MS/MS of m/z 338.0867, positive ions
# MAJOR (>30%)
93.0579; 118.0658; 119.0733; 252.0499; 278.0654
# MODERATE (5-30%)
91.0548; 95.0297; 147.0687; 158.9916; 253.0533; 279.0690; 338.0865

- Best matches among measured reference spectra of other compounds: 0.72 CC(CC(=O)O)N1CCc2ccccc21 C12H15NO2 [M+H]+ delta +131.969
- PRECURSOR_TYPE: [M+H]+
- Formula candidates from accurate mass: C10H16ClN5O6 (+1.5 ppm), C16H16FNO4S (+3.0 ppm), C9H17F2NO10 (-7.8 ppm), C7H15F4N7S2 (+8.2 ppm), C14H16N3O5P (-9.9 ppm); 83 CHNOPSFCl formulas within 10 ppm
- Provide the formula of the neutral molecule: C16H16FNO4S
- Count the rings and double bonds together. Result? 9
- Can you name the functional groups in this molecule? amide; sulfone; methoxy; benzene ring; aryl fluoride
- Translate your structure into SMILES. COC(C)C(=O)Nc1ccc(S(=O)(=O)c2ccc(F)cc2)cc1
- Instrument: Bruker timsTOF Pro 2
- Which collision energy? stepped 20/40/60 eV
